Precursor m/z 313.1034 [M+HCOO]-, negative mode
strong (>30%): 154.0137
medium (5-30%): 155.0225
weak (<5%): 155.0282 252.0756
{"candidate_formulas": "C15H21ClS (-0.2 ppm), C7H17ClN6O3 (+0.5 ppm), C13H17FN2OS (+2.4 ppm), C15H18ClFO (+8.1 ppm); 24 CHNOPSFCl formulas within 10 ppm", "formula": "C13H17FN2OS", "smiles": "CSc1ccc(NCC(=O)NCC2CC2)cc1F", "instrument": "Bruker timsTOF Pro 2", "collision_energy": "40 eV", "ccs": "170.7"}
